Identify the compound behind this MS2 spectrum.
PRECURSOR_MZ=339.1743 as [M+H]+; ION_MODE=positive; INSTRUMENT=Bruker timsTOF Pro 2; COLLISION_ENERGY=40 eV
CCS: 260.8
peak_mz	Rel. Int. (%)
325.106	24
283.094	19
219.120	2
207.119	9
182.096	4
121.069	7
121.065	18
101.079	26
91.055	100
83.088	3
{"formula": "C17H26N2O3S", "groups": "methoxy, sulfonamide, benzene ring", "smiles": "COc1ccccc1CN(C1CC1)S(=O)(=O)N1CCCCCC1"}
